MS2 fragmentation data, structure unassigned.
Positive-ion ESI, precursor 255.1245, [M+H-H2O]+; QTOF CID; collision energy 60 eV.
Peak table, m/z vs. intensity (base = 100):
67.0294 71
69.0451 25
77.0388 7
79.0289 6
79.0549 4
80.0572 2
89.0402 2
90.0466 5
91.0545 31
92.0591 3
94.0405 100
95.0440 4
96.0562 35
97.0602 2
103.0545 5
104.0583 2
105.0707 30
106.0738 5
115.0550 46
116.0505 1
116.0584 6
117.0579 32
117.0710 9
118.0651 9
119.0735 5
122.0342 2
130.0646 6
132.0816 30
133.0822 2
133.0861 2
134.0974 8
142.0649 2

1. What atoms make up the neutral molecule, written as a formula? C14H16N4O2
2. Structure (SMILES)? CNC(=O)CN(C)C(=O)c1cnn(-c2ccccc2)c1
